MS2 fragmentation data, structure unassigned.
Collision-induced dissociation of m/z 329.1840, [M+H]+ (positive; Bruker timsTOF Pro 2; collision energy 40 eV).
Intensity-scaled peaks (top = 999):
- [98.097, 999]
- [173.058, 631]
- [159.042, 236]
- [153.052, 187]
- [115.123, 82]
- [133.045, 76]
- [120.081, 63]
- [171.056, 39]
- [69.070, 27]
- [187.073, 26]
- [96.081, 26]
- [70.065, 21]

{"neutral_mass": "328.1762", "precursor_ion": "C17H24F3N2O+", "fragments": "173.058 C9H8F3+; 159.042 C8H6F3+; 153.052 C9H7F2+; 115.123 C6H15N2+; 98.097 C6H12N+", "formula": "C17H23F3N2O", "rdbe": "6", "groups": "amide; primary amine; benzene ring; piperidine; trifluoromethyl", "smiles": "CC(CC(=O)N1CCC(N)CC1C)c1cccc(C(F)(F)F)c1", "name": "1-(4-amino-2-methylpiperidin-1-yl)-3-[3-(trifluoromethyl)phenyl]butan-1-one"}
